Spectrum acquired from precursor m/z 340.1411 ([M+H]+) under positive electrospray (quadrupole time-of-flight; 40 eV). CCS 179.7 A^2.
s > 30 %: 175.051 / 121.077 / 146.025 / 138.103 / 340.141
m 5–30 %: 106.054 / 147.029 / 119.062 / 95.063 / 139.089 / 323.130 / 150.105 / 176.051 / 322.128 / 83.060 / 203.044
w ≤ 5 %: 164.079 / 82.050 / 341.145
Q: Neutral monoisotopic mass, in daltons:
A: 339.1331
Q: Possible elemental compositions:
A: C17H17N5O3 (+2.0 ppm), C15H22N3O4P (-2.9 ppm), C22H17N3O (-9.8 ppm), C17H22FNO3S (+10.0 ppm); 49 CHNOPSFCl formulas within 10 ppm
Q: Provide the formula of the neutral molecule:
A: C17H17N5O3
Q: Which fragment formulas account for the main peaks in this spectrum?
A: 175.051 C9H7N2O2+; 150.105 C8H12N3+; 146.025 C8H4NO2+; 138.103 C7H12N3+; 121.077 C7H9N2+; 119.062 C7H7N2+; 106.054 C6H6N2+; 95.063 C5H7N2+
Q: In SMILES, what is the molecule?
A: O=C(Cn1c(=O)[nH]c2ccccc2c1=O)NC1CCc2nccn2C1
